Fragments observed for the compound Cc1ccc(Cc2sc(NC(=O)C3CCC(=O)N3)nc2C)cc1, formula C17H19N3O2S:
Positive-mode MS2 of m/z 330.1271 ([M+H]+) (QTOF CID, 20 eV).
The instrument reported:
330.1281 100 C17H20N3O2S+
285.1064 93 C16H17N2OS+
219.0958 41 C12H15N2S+
287.1044 7
257.1115 4 C15H17N2S+
221.0922 3
105.0708 2 C8H9+
84.0446 2 C4H6NO+
CCS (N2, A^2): 185.6
